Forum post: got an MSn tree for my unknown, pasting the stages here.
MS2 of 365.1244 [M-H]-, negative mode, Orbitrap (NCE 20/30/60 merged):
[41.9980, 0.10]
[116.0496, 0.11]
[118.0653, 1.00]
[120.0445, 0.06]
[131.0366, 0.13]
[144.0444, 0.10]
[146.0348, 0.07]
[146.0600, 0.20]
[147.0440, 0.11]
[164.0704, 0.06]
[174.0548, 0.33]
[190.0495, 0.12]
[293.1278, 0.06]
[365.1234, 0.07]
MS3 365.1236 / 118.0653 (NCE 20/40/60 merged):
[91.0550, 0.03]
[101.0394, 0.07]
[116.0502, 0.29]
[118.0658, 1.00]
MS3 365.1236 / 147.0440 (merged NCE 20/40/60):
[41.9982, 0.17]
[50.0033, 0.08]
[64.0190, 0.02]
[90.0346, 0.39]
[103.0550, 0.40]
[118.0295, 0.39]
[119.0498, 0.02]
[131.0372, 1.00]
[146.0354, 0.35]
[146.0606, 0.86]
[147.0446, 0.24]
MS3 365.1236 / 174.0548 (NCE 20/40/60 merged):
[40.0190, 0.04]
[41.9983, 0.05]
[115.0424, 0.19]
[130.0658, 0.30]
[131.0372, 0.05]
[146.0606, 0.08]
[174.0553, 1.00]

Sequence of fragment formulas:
C19H17N4O4-, minus C11H9N3O4 gives C8H8N-
C19H17N4O4-, minus C12H12NO3 gives C7H5N3O-
C19H17N4O4-, minus C11H11O3 gives C8H6N4O-
1. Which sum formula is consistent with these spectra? C19H18N4O4
2. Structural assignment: c1cccc(CC(NC(=O)C(C)n2nnc3ccccc3c2=O)C(=O)O)c1
